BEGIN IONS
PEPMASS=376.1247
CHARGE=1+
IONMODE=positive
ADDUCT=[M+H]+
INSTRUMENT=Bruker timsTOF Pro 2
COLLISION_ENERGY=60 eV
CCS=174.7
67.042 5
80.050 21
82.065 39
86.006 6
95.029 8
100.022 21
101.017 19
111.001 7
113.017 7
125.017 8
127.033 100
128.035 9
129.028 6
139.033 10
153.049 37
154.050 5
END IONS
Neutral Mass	375.1165
Candidate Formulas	C14H19F2N5O3S (-0.6 ppm), C17H18FN5O2S (+2.4 ppm), C13H23F2NO7S (+2.9 ppm), C9H14F5N9O2 (-4.4 ppm), C12H27ClN3O4PS (+6.9 ppm); 106 CHNOPSFCl formulas within 10 ppm
Formula	C17H18FN5O2S
Fragments	153.049 C7H9N2S+, 139.033 C6H7N2S+, 127.033 C5H7N2S+, 125.017 C5H5N2S+, 101.017 C3H5N2S+, 95.029 C6H4F+, 82.065 C5H8N+, 80.050 C5H6N+
Smiles	c1(N2CCN(Cc3nc(COc4ccc(F)cc4)no3)CC2)nccs1
